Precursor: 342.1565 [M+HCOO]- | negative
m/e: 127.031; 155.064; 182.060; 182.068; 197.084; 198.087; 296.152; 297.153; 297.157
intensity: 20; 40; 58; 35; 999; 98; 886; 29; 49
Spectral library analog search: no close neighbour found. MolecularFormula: C16H19N5O. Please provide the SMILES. Cc1nnc(-c2cccc(C#N)c2)n1CC(=O)NCC(C)C. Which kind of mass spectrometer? Bruker timsTOF Pro 2. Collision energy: 20 eV. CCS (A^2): 190.4.
